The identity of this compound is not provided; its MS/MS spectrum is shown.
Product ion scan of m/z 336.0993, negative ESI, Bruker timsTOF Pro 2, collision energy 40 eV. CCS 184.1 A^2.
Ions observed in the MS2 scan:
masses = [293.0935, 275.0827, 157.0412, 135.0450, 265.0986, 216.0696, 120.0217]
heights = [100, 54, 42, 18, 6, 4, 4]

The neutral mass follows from [M-H]- as 336.0993 + 1.0073 = 337.1066 Da.
70 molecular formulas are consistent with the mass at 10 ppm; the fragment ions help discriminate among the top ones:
C18H15N3O4 +1.0 ppm, 100%
C11H15N9O2S -1.1 ppm, 100%
C12H16N7O3P +4.0 ppm, 100%
Equal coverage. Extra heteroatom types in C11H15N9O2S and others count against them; C18H15N3O4 stands (+1.0 ppm, RDBE 13).
Assign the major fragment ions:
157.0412 C9H5N2O-, loss of C9H9NO3
135.0450 C8H7O2-, loss of C10H7N3O2
Give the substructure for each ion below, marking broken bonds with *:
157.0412 *c1ccc(-c2nnco2)cc1C
135.0450 *c1ccc(C(=O)OC)cc1
Final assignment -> methyl 4-{[2-methyl-4-(1,3,4-oxadiazol-2-yl)phenyl]carbamoyl}benzoate, C18H15N3O4, COC(=O)c1ccc(C(=O)Nc2ccc(-c3nnco3)cc2C)cc1
